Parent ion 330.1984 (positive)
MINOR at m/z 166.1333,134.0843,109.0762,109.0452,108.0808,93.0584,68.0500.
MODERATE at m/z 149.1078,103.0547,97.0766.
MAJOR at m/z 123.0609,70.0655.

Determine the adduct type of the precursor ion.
[M+H]+
What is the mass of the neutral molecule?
329.1903
Formula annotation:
C19H24FN3O
Moieties:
amide, benzene ring, pyrrolidine, pyrazole, aryl fluoride
Structure, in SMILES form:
c1cc(F)ccc1C(C)CC(=O)N1CCCC1c1c(C)n[nH]c1C
MS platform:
Bruker timsTOF Pro 2
Which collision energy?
40 eV
Collision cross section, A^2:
173.3
